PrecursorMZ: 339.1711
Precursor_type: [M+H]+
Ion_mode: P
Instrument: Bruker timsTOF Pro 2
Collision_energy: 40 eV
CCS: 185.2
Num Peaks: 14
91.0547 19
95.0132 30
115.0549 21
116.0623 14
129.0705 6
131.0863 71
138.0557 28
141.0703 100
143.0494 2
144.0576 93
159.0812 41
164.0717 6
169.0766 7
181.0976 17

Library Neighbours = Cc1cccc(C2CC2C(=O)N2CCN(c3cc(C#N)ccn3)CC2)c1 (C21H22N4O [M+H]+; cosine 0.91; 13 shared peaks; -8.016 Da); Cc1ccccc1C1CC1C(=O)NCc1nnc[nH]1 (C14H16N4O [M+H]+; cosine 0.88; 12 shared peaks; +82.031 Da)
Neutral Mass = 338.1630
Candidate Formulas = C11H24FN6O3P (+2.0 ppm), C20H22N2O3 (+2.3 ppm), C19H27ClO3 (-3.1 ppm), C15H31ClN2S2 (+6.2 ppm), C17H23F5O (-9.1 ppm); 45 CHNOPSFCl formulas within 10 ppm
Formula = C20H22N2O3
Precursor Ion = C20H23N2O3+
Fragments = 144.0576 C10H8O+, 141.0703 C11H9+, 131.0863 C10H11+
Groups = amide, benzene ring, piperazine, furan
Smiles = Cc1ccccc1C1CC1C(=O)N1CCN(C(=O)c2ccco2)CC1
